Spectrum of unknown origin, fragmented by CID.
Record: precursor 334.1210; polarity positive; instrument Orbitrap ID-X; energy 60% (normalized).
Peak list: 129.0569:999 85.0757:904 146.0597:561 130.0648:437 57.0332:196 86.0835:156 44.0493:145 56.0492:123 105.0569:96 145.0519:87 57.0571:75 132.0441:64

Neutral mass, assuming [M+H]+: 334.1210 - 1.0073 = 333.1137 Da.
33 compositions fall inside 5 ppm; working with C16H19N3O3S (-3.0 ppm; RDBE 9).
Interpreting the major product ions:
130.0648 C9H8N+, loss of C7H12N2O3S
129.0569 C9H7N+, loss of C7H13N2O3S
86.0835 C4H10N2+, loss of C12H10NO3S
85.0757 C4H9N2+, loss of C12H11NO3S
57.0332 C3H5O+, loss of C13H15N3O2S
Observed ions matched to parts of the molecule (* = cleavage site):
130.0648 *c1cccc2cnccc12
129.0569 *c1cccc2cnccc12
86.0835 *N1CCN(*)CC1
85.0757 *N1CCN(*)CC1
Note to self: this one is C1CN(S(=O)(=O)c2cccc3cnccc23)CCN1C(=O)CC, C16H19N3O3S.
